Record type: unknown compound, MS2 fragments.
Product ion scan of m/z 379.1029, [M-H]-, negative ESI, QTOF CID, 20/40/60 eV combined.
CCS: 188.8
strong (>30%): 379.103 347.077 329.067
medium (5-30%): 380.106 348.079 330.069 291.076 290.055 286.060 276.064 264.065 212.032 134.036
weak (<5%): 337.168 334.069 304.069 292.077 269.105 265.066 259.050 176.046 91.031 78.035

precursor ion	C17H14F3N4O3-
fragments	347.077 C16H10F3N4O2-; 329.067 C16H8F3N4O-; 134.036 C6H4N3O-
formula	C17H15F3N4O3
smiles	COCC(NC(=O)c1ccc2n[nH]c(=O)n2c1)c1cccc(C(F)(F)F)c1
